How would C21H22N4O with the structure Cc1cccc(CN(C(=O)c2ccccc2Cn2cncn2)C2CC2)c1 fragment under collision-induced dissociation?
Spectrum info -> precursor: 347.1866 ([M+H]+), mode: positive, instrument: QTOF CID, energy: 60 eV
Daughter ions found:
194.0734 4
159.0563 7
132.0452 5
105.0709 100 C8H9+
103.0553 15 C8H7+
91.0552 3 C7H7+
79.0547 20 C6H7+
77.0392 21 C6H5+
CCS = 183.3
